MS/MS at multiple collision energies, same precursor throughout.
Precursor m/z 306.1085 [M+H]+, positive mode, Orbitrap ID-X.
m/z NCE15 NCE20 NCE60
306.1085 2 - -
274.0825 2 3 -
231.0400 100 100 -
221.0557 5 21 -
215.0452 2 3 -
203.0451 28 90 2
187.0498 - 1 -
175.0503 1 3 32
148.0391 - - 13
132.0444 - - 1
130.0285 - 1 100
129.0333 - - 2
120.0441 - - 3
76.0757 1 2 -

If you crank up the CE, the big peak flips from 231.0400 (C11H7N2O4+) to 130.0285 (C8H4NO+).
{"fragments": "231.0400 C11H7N2O4+; 203.0451 C10H7N2O3+; 175.0503 C9H7N2O2+; 130.0285 C8H4NO+", "formula": "C14H15N3O5", "smiles": "COCCNC(=O)Cn1nc(C(=O)O)c2ccccc2c1=O"}
